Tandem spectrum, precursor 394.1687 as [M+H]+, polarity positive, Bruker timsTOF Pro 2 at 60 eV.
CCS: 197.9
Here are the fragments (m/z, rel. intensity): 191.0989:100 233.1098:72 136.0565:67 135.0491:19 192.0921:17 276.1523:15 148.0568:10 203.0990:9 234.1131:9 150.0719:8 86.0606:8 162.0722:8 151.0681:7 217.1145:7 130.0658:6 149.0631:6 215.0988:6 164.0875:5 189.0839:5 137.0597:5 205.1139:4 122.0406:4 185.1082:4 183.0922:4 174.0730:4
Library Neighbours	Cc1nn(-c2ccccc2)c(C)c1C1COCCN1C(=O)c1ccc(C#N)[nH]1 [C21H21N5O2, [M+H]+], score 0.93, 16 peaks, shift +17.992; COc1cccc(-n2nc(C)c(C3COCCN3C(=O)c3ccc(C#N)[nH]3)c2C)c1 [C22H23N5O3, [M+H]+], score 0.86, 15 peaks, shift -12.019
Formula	C21H20FN5O2
Fragments	276.1523 C15H19FN3O+; 233.1098 C13H14FN2O+; 191.0989 C11H12FN2+
Rdbe	14
Smiles	Cc1nn(-c2ccccc2F)c(C)c1C1COCCN1C(=O)c1ccc(C#N)[nH]1
